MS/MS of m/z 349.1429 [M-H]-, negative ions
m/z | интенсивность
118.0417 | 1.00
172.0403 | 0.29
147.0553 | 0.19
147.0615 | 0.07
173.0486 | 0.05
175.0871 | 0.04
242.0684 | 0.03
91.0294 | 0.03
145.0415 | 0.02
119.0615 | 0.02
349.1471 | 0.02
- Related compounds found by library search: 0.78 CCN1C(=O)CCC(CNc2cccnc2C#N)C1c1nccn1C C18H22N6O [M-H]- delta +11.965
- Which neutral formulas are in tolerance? C8H25ClFN8O2P (-2.5 ppm), C18H18N6O2 (+3.0 ppm), C11H23N6O5P (+9.8 ppm); 72 CHNOPSFCl formulas within 10 ppm
- Empirical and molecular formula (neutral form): C18H18N6O2
- Write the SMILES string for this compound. O=C(NCc1nnc2ccccn12)C1CCCN1C(=O)c1ccccn1
- Instrument: Bruker timsTOF Pro 2
- Which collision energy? 40 eV
- Collision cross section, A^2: 177.3
